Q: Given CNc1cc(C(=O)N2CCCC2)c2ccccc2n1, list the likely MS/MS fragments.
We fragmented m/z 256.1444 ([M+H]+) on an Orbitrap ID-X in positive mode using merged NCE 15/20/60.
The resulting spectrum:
+++ (above 30% of base peak):
256.1445 [C15H18N3O+]
++ (5-30%):
118.0651, 128.0495 [C9H6N+], 130.0651 [C9H8N+], 144.0682 [C9H8N2+], 146.0601, 157.0761 [C10H9N2+], 158.0839 [C10H10N2+], 159.0917 [C10H11N2+], 187.0868 [C11H11N2O+]
+ (below 5%):
55.0542 [C4H7+], 98.0600 [C5H8NO+]
